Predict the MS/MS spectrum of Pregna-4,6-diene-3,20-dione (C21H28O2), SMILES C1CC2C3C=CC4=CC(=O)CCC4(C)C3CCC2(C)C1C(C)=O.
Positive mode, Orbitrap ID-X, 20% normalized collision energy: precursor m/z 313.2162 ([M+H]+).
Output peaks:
85.065 (17), 173.097 (12), 229.160 (15), 253.196 (18), 255.175 (13), 277.197 (14), 295.207 (71), 313.218 (100)
